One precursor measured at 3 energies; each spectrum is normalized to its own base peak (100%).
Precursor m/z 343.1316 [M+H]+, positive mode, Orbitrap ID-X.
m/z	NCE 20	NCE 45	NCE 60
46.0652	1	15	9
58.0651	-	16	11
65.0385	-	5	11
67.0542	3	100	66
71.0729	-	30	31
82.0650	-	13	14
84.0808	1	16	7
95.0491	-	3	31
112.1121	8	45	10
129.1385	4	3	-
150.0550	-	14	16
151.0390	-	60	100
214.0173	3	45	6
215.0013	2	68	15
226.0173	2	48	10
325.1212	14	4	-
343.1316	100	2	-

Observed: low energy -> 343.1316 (C15H23N2O5S+) base peak; high energy -> 151.0390 (C8H7O3+) base peak.
{"formula": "C15H22N2O5S", "smiles": "COc1ccc(C(=O)O)c(S(=O)(=O)NCC2CC(N(C)C)C2)c1"}
